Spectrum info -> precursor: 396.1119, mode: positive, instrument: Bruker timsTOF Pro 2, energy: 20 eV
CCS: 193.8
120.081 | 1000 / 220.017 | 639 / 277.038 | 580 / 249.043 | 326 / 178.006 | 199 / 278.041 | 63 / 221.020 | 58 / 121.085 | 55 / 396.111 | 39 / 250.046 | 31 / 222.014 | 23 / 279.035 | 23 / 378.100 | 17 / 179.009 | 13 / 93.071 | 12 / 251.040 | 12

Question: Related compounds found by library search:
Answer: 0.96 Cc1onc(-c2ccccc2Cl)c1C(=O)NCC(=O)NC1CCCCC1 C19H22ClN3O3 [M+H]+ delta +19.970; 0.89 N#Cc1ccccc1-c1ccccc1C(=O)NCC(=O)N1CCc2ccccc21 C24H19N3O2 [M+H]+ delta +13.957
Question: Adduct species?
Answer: [M+H]+
Question: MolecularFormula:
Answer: C21H18ClN3O3
Question: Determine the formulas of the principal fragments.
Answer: 277.038 C13H10ClN2O3+, 249.043 C12H10ClN2O2+, 220.017 C11H7ClNO2+, 178.006 C9H5ClNO+, 120.081 C8H10N+
Question: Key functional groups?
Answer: amide, benzene ring, aryl chloride
Question: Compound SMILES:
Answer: Cc1onc(-c2ccccc2Cl)c1C(=O)NCC(=O)N1Cc2ccccc2C1
Question: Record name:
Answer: 3-(2-chlorophenyl)-N-[2-(2,3-dihydro-1H-isoindol-2-yl)-2-oxoethyl]-5-methyl-1,2-oxazole-4-carboxamide
